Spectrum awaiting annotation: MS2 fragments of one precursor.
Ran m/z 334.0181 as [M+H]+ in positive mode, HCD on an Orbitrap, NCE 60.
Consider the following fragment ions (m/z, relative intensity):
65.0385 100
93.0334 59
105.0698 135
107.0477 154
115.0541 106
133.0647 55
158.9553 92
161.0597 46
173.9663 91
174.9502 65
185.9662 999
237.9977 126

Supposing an [M+H]+ ion, M works out to 334.0181 - 1.0073 = 333.0108 Da.
Elemental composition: C14H12BrN3O2, -1.4 ppm, RDBE 10.
Diagnostic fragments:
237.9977 C9H9BrN3+, loss of C5H4O2
185.9662 C5H5BrN3+, loss of C9H8O2
173.9663 C4H5BrN3+, loss of C10H8O2
158.9553 C4H4BrN2+, loss of C10H9NO2
115.0541 C9H7+, loss of C5H6BrN3O2
107.0477 C5H5N3+, loss of C9H8BrO2
105.0698 C8H9+, loss of C6H4BrN3O2
93.0334 C6H5O+, loss of C8H8BrN3O
65.0385 C5H5+, loss of C9H8BrN3O2
Structural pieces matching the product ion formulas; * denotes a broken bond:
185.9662 *CNc1ncc(Br)cn1
173.9663 *Nc1ncc(Br)cn1
158.9553 *c1ncc(Br)cn1
107.0477 *CNc1ncc(*)cn1
ID: Brc1cnc(NCC(c2ccco2)c2ccco2)nc1  FORMULA: C14H12BrN3O2
